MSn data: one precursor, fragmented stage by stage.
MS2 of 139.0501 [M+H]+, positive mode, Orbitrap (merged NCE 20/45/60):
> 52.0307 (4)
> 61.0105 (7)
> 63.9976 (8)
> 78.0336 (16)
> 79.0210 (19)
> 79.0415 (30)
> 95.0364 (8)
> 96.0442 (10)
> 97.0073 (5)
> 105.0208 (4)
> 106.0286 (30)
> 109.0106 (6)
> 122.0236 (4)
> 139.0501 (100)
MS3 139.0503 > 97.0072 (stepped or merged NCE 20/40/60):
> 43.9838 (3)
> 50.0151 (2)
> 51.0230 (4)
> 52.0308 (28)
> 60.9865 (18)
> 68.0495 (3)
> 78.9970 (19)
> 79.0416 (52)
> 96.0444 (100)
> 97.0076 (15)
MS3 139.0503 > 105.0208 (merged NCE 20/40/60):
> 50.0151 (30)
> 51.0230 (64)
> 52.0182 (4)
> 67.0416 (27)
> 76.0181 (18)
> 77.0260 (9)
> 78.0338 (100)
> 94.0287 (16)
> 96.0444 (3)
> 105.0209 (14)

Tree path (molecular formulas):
C6H7N2O2+ -(H4NO)-> C6H3NO+
{"formula": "C6H6N2O2", "smiles": "NC(=O)c1ccc[n+]([O-])c1", "name": "Nicotinamide N-oxide"}
